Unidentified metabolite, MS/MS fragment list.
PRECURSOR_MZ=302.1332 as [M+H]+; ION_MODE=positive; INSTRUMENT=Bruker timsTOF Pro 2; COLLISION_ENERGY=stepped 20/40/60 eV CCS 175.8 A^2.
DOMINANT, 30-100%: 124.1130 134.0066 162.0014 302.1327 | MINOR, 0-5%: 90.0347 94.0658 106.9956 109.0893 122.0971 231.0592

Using [M+H]+, the arithmetic 302.1332 - 1.0073 gives 301.1259 Da for M.
Accurate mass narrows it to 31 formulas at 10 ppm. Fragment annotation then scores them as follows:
C10H18F3N3O4 +3.3 ppm, 92%
C16H19N3OS +3.5 ppm, 100%
C9H16FN9S +8.6 ppm, 70%
On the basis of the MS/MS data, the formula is C16H19N3OS (+3.5 ppm; 9 rings and double bonds).
Here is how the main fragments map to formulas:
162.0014 C8H4NOS+, loss of C8H16N2
134.0066 C7H4NS+, loss of C9H16N2O
124.1130 C8H14N+, loss of C8H6N2OS
Rough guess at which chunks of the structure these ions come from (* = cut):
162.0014 *C(=O)c1cnc2ccsc2c1
134.0066 *c1cnc2ccsc2c1
124.1130 *C1CN(C2CC2)CC1C
ID: CC1CN(C2CC2)CC1NC(=O)c1cnc2ccsc2c1  FORMULA: C16H19N3OS
